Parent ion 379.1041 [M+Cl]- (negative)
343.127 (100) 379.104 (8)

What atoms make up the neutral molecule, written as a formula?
C16H19F3N2O3
Which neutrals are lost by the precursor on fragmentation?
ClH (hydrogen chloride) to 343.127
Propose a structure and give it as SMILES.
CC(C)(C)OC(=O)N1CC(C(=O)Nc2cccc(C(F)(F)F)c2)C1
Which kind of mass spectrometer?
Orbitrap ID-X
Collision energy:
NCE 15
